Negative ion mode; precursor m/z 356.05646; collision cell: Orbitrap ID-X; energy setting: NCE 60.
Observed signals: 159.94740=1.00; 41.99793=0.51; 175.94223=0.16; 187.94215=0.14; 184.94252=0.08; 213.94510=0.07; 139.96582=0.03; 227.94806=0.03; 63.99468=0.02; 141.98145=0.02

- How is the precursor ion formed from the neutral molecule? [M-H]-
- Molecular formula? C15H17Cl2N3O3
- Key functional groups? amide; benzene ring; aryl chloride
- Annotation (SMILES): CCCCOc1c(Cl)cc(C(=O)Nc2nonc2CC)cc1Cl
